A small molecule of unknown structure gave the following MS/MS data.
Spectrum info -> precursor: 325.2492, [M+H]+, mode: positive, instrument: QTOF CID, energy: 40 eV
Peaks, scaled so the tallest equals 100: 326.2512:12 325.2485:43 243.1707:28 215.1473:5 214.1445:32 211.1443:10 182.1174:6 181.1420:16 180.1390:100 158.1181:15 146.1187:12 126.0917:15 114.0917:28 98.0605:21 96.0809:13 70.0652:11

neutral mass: 324.2413
precursor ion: C18H33N2O3+
fragments: 243.1707 C12H23N2O3+; 214.1445 C11H20NO3+; 180.1390 C11H18NO+; 158.1181 C8H16NO2+; 126.0917 C7H12NO+; 114.0917 C6H12NO+; 98.0605 C5H8NO+; 96.0809 C6H10N+
diagnostic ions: 70.0652 = pyrrolinium (proline/pyrrolidine immonium)
formula: C18H32N2O3
rdbe: 4
groups: amide, alcohol, methoxy, tertiary amine, piperidine, pyrrolidine
smiles: COC1(CO)CCN(C(=O)C2CCN(C3CCCCC3)C2)CC1
name: [1-(1-cyclohexylpyrrolidine-3-carbonyl)-4-methoxypiperidin-4-yl]methanol
